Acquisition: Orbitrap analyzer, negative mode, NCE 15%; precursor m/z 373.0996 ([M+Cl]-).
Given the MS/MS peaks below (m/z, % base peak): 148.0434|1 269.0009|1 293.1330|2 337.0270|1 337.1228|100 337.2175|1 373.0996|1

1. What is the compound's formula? C16H22N2O4S
2. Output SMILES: O=C(O)C1CCCN(S(=O)(=O)N(Cc2ccccc2)C2CC2)C1
